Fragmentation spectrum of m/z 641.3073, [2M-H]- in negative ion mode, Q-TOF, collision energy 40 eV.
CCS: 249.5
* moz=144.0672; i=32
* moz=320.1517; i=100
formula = C17H23NO5
fragments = 320.1517 C17H22NO5-; 144.0672 C6H10NO3-
groups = carboxylic acid, amide, alcohol, benzene ring, piperidine
name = 4-hydroxy-1-{2-[2-(propan-2-yloxy)phenyl]acetyl}piperidine-4-carboxylic acid
smiles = CC(C)Oc1ccccc1CC(=O)N1CCC(O)(C(=O)O)CC1
